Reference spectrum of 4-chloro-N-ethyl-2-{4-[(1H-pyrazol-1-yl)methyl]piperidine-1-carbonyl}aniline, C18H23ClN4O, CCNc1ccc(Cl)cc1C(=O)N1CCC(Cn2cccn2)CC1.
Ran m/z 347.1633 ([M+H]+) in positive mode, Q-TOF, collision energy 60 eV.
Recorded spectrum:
98.097 3 C6H12N+
101.039 2 C8H5+
117.058 2 C8H7N+
118.065 2 C8H8N+
119.073 3 C8H9N+
128.050 10 C9H6N+
129.057 6 C9H7N+
140.027 7 C7H7ClN+
164.027 100 C9H7ClN+
CCS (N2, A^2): 175.5
